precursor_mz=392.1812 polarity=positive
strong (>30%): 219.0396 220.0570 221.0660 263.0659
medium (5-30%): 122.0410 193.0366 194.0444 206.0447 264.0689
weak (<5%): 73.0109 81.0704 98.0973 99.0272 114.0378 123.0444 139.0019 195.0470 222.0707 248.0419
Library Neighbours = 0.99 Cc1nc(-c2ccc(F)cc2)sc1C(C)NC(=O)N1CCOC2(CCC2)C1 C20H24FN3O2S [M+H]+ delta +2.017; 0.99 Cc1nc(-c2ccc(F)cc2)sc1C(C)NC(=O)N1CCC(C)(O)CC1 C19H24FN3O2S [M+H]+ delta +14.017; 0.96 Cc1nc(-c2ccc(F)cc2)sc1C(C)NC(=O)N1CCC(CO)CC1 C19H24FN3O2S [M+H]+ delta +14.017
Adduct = [M+H]+
Formula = C20H26FN3O2S
Fragments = 263.0659 C13H12FN2OS+; 219.0396 C11H8FN2S+; 206.0447 C11H9FNS+; 194.0444 C10H9FNS+
Groups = methoxy; urea; benzene ring; piperidine; thiazole; aryl fluoride
Smiles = COCC1CCN(C(=O)NC(C)c2sc(-c3ccc(F)cc3)nc2C)CC1
Instrument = Bruker timsTOF Pro 2
Collision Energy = 60 eV
Ccs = 200.5
